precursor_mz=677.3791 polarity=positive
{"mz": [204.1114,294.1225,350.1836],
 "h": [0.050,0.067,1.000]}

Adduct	[2M+Na]+
Formula	C19H25N3O2
Fragments	350.1836 C19H25N3NaO2+, 294.1225 C15H17N3NaO2+, 204.1114 C9H15N3NaO+
Smiles	Cc1cccc2c1OCCC2NC(=O)c1cc(C)n(C(C)(C)C)n1
Instrument	Bruker timsTOF Pro 2
Collision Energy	60 eV
Ccs	278.6
